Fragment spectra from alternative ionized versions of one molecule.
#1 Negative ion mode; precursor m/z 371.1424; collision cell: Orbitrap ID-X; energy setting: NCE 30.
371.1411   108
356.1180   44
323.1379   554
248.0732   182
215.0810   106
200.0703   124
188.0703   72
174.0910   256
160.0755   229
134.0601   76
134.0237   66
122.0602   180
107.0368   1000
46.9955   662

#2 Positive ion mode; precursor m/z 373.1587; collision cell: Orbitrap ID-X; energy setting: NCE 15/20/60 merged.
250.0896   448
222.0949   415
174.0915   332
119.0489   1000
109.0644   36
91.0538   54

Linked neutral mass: 372.1497 from 371.1424 as [M-H]-, 372.1514 from 373.1587 as [M+H]+
FORMULA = C20H24N2O3S
FRAGMENTS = from the [M+H]+ precursor, 250.0896 C13H16NO2S+, 222.0949 C12H16NOS+, 174.0915 C11H12NO+, 119.0489 C8H7O+, 91.0538 C7H7+
SMILES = COc1ccc(NC(=O)C(CCSC)NC(=O)c2ccc(C)cc2)cc1
